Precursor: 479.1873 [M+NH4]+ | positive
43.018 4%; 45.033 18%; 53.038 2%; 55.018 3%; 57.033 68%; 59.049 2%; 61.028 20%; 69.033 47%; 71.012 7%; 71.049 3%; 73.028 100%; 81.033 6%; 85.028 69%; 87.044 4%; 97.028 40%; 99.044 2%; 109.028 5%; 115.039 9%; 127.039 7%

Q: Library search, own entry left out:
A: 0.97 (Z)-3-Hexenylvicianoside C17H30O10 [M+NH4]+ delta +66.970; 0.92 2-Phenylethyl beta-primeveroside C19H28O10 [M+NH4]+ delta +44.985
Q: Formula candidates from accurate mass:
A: C19H27NO12 (+0.3 ppm), C25H29Cl2NO3 (+2.2 ppm), C22H17F2N9O (+2.3 ppm); 126 CHNOPSFCl formulas within 5 ppm
Q: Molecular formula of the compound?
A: C19H27NO12
Q: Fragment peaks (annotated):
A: 85.028 C4H5O2+, 73.028 C3H5O2+, 57.033 C3H5O+
Q: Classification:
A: Organooxygen compounds / Carbohydrates and carbohydrate conjugates
Q: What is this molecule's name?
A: Thalictricoside
Q: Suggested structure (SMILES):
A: O=[N+]([O-])CCc1ccc(OC2OC(COC3OCC(O)C(O)C3O)C(O)C(O)C2O)cc1
Q: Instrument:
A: Orbitrap ID-X
Q: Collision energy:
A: NCE 60
